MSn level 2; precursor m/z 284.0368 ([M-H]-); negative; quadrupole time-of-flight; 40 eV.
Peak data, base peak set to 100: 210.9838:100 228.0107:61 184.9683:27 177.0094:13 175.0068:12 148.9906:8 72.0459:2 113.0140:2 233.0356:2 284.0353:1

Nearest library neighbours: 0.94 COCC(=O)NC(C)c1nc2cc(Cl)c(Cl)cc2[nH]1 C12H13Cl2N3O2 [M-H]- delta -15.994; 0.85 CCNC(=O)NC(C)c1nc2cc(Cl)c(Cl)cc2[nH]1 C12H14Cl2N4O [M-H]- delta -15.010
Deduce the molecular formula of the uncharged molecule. C12H13Cl2N3O
Write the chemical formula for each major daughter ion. 228.0107 C9H8Cl2N3-, 210.9838 C9H5Cl2N2-, 184.9683 C7H3Cl2N2-
Identify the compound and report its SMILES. [nH]1c(C(C)NC(=O)CC)nc2cc(Cl)c(Cl)cc12
Best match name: N-[1-(5,6-dichloro-1H-1,3-benzodiazol-2-yl)ethyl]propanamide
